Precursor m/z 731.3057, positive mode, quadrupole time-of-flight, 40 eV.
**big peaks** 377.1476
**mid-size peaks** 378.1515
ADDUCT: [2M+Na]+
NEUTRAL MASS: 354.1580
FORMULA: C20H22N2O4
PRECURSOR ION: C40H44N4NaO8+
FRAGMENTS: 377.1476 C20H22N2NaO4+
